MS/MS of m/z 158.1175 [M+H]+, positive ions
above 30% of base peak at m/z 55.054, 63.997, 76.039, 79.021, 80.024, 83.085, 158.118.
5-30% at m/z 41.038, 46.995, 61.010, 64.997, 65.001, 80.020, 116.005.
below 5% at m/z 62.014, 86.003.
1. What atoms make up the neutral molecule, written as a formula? C8H15NO2
2. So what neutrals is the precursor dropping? C2H5NO2 (glycine) to 83.085
3. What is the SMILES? O=C(O)CNC1CCCCC1
4. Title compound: N-cyclohexylglycine
5. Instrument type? Orbitrap ID-X
6. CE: merged NCE 20/30/60
